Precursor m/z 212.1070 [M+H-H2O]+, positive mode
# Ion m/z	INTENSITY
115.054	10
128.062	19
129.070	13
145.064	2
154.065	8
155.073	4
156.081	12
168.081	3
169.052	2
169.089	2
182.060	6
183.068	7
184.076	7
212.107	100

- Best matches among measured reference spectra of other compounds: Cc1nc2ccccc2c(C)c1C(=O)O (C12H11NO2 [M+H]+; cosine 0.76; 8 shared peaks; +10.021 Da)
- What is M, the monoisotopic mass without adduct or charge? 229.1103
- what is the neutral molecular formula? C14H15NO2
- Neutral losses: C2H4 (ethylene) to 184.076
- Please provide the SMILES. CCn1cc(-c2ccccc2)c(C(=O)O)c1C
- Instrument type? Orbitrap ID-X
- CE: merged NCE 20/45/60
